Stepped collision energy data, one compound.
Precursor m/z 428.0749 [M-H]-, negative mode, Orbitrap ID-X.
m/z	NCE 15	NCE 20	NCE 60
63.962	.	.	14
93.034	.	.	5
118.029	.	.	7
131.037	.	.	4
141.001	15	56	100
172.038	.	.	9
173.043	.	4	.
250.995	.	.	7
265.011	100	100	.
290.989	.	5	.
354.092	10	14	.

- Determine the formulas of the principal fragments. 265.011 C11H9N2O2S2-, 63.962 O2S-
- So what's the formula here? C20H19N3O4S2
- SMILES: CCOc1ccc(NC(=O)CSc2ccc(S(=O)(=O)c3ccccc3)nn2)cc1
- Putative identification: 2-{[6-(BENZENESULFONYL)PYRIDAZIN-3-YL]SULFANYL}-N-(4-ETHOXYPHENYL)ACETAMIDE
